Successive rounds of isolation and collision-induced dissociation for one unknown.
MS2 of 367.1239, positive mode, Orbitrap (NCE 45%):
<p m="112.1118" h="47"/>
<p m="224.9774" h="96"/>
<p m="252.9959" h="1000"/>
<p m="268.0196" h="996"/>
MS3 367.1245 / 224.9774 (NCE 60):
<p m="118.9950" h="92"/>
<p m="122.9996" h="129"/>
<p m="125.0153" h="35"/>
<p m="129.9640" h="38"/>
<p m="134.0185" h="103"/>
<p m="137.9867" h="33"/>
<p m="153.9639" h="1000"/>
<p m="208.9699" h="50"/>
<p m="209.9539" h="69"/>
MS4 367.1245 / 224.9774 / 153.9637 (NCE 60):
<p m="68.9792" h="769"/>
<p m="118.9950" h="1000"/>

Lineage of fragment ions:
C18H24ClN2O2S+, minus C8H18N2 gives C10H6ClO2S+, minus C3H3O2 gives C7H3ClS+
{"adduct": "[M+H]+", "formula": "C18H23ClN2O2S", "smiles": "COc1c(C(=O)NCCN2CCCCC2C)sc2cc(Cl)ccc12"}
